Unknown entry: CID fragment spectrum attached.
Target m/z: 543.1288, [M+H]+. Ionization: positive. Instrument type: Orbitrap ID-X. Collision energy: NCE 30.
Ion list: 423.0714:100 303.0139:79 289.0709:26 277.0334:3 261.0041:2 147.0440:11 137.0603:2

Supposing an [M+H]+ ion, M works out to 543.1288 - 1.0073 = 542.1215 Da.
Formula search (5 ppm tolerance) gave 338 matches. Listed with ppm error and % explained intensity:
C25H19N8O5P -0.1 ppm, 100%
C26H18F4N4O5 +0.4 ppm, 100%
C30H22O10 +0.4 ppm, 100%
Parsimony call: C30H22O10 (+0.4 ppm, RDBE 20) beats C25H19N8O5P, which covers the fragments equally but needs more heteroatom kinds.
Product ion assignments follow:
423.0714 C22H15O9+, loss of C8H8O
303.0139 C14H7O8+, loss of C16H16O2
289.0709 C15H13O6+, loss of C15H10O4
147.0440 C9H7O2+, loss of C21H16O8
Our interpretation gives Rhusflavone (C30H22O10): O=C1CC(c2ccc(O)cc2)Oc2cc(O)c(-c3c(O)cc(O)c4c3OC(c3ccc(O)cc3)CC4=O)c(O)c21
Structural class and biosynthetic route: Shikimates and Phenylpropanoids; Flavonoids
